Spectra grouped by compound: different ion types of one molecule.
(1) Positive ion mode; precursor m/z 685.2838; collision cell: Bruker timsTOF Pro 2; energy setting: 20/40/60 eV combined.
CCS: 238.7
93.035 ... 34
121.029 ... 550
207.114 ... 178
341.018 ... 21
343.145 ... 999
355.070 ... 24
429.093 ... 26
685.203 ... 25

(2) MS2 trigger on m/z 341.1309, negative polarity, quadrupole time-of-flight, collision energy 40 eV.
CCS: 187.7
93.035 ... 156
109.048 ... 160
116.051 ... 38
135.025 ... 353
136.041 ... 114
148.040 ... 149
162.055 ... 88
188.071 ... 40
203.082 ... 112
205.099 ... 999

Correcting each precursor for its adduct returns 342.1383 from 685.2838 as [2M+H]+; 342.1382 from 341.1309 as [M-H]-.
FORMULA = C19H19FN2O3
FRAGMENTS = from the [2M+H]+ precursor, 343.145 C19H20FN2O3+
SMILES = N1(C(=O)c2cccc(O)c2)CCN(C(=O)Cc2ccccc2F)CC1
